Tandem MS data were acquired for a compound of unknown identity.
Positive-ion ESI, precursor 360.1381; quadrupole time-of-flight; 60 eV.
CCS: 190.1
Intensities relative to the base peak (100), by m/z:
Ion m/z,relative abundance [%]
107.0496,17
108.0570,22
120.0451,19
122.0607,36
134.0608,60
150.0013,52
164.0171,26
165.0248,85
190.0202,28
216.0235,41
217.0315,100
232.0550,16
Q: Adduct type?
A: [M+H]+
Q: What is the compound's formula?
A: C18H21N3O3S
Q: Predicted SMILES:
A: c1(Nc2ccc(OC)cc2)nc(C(=O)N2CCOCC2C2CC2)cs1
